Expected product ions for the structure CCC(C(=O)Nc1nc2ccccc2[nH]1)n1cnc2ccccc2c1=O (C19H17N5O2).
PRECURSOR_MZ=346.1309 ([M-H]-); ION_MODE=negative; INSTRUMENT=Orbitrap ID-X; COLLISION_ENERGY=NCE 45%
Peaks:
+++, 30-100%: 132.0559; 145.0399; 158.0351. ++, 5-30%: 200.0819.
